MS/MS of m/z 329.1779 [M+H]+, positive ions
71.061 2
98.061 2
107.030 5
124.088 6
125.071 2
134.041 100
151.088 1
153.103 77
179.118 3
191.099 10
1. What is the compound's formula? C18H21FN4O
2. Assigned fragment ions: 191.099 C11H12FN2+; 153.103 C8H13N2O+; 134.041 C8H5FN+
3. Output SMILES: CCc1nnc(C2CCCN(Cc3ccc(F)c(C#N)c3)C2C)o1
4. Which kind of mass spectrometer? Bruker timsTOF Pro 2
5. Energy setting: 40 eV
6. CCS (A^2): 182.1
